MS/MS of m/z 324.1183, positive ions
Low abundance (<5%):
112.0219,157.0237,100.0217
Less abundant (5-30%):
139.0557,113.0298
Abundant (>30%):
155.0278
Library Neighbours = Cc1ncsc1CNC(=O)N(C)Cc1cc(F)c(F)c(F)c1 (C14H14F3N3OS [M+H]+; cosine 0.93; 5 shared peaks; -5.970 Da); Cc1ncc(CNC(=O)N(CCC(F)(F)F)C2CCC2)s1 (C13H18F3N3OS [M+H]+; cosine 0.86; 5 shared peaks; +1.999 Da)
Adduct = [M+H]+
Neutral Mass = 323.1104
Formula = C15H18FN3O2S
Fragments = 155.0278 C6H7N2OS+, 139.0557 C8H8FO+, 113.0298 C5H7NS+, 112.0219 C5H6NS+
Groups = methoxy; urea; benzene ring; thiazole; aryl fluoride
Name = 1-[(3-fluoro-4-methoxyphenyl)methyl]-1-methyl-3-[(4-methyl-1,3-thiazol-5-yl)methyl]urea
Smiles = COc1ccc(CN(C)C(=O)NCc2scnc2C)cc1F
Instrument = Bruker timsTOF Pro 2
Collision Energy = 40 eV
Ccs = 169.4
